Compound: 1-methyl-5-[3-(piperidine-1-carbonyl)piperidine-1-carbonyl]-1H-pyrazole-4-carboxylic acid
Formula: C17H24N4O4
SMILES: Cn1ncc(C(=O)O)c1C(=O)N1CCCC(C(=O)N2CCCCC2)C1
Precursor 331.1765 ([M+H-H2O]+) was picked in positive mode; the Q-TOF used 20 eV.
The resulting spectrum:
[97.0658,2] = C6H9O+
[149.1082,23] = C9H13N2+
[151.0511,12] = C7H7N2O2+
[175.1238,8] = C11H15N2+
[181.1347,7] = C10H17N2O+
[193.1344,100] = C11H17N2O+
Collision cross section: 179.7
